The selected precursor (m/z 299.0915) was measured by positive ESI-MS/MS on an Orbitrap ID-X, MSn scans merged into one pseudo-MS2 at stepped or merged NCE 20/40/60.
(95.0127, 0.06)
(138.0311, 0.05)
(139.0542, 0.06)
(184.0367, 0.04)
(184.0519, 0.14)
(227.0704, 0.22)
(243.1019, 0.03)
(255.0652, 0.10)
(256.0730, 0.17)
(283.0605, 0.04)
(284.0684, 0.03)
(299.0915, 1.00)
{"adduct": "[M+H]+", "neutral_mass": "298.0841", "formula": "C17H14O5", "fragments": "284.0684 C16H12O5+; 283.0605 C16H11O5+; 256.0730 C15H12O4+; 255.0652 C15H11O4+; 227.0704 C14H11O3+", "rdbe": "11", "smiles": "COc1ccc(-c2coc3cc(OC)cc(O)c3c2=O)cc1"}
